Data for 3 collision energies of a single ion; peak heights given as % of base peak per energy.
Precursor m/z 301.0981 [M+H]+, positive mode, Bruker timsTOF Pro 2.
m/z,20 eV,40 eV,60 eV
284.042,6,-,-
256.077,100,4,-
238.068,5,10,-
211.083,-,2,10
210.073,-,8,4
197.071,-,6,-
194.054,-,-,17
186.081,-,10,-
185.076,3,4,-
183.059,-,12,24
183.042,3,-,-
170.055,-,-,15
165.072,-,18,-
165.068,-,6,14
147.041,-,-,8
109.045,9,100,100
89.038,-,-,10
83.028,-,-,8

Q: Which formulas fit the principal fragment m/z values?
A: 109.045 C7H6F+; 89.038 C7H5+
Q: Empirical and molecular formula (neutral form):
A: C16H13FN2O3
Q: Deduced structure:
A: O=C(Cn1c(=O)oc2ccccc21)NCc1ccc(F)cc1
Q: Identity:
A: N-[(4-fluorophenyl)methyl]-2-(2-oxo-2,3-dihydro-1,3-benzoxazol-3-yl)acetamide
